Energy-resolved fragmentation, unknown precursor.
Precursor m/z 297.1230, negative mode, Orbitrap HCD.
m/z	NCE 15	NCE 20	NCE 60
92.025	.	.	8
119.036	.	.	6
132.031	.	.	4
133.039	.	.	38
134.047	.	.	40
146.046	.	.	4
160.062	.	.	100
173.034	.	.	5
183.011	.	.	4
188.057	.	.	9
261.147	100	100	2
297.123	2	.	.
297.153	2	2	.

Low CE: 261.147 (C12H17N6O-) most intense. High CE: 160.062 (C7H6N5-) most intense.
1. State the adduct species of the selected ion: [M+Cl]-
2. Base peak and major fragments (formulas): 261.147 C12H17N6O-, 160.062 C7H6N5-, 134.047 C5H4N5-, 133.039 C5H3N5-
3. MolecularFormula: C12H18N6O
4. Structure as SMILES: CC(Nc1ncnc2nc[nH]c12)C(=O)NC(C)(C)C
5. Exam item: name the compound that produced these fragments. N-tert-butyl-2-[(7H-purin-6-yl)amino]propanamide
